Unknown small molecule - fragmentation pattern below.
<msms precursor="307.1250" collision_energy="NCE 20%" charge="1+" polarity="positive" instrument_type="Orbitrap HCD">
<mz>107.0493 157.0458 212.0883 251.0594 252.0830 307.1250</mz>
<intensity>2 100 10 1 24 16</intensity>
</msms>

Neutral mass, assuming [M+H]+: 307.1250 - 1.0073 = 306.1177 Da.
Elemental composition C16H16F2N2O2 (-0.9 ppm, RDBE 9), picked from 22 formulas within 5 ppm.
Fragment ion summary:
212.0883 C11H12F2NO+, loss of C5H5NO
157.0458 C8H7F2O+, loss of C8H10N2O
Substructures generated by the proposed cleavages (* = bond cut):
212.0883 *C1CN(Cc2ccc(OC(F)F)cc2)C1
157.0458 *Cc1ccc(OC(F)F)cc1
We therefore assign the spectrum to FC(F)Oc1ccc(CN2CC(Oc3ccncc3)C2)cc1, a compound of formula C16H16F2N2O2.
